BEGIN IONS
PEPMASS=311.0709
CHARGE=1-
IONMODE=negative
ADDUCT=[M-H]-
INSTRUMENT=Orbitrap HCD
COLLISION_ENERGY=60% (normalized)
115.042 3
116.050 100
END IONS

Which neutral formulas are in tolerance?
C13H22ClFOS2 (-0.9 ppm), C16H13ClN4O (+1.2 ppm), C14H18ClN2O2P (-4.1 ppm), C8H16F4N2O4S (+4.8 ppm); 34 CHNOPSFCl formulas within 5 ppm
State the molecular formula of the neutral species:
C16H13ClN4O
Tentative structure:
Cc1ccc(NC(=O)c2n[nH]nc2-c2ccccc2)cc1Cl
